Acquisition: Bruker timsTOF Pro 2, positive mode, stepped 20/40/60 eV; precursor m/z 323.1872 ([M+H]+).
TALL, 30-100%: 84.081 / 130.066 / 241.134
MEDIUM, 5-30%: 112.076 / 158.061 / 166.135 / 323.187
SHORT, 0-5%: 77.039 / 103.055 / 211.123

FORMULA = C19H22N4O
SMILES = Cc1cnn(CC2CCCN2C(=O)Cc2c[nH]c3ccccc23)c1
NAME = 2-(1H-indol-3-yl)-1-{2-[(4-methyl-1H-pyrazol-1-yl)methyl]pyrrolidin-1-yl}ethan-1-one
